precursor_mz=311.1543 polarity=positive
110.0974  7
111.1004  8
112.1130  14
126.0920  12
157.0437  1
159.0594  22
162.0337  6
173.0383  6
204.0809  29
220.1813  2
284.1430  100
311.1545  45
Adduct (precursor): [M+H]+
Deduce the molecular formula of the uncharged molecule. C14H22N4O2S
Enter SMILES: CC(C)n1cnc(S(=O)(=O)N(C)C2(C#N)CCCCC2)c1
Which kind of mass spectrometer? Bruker timsTOF Pro 2
CE: 20 eV
CCS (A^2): 172.7
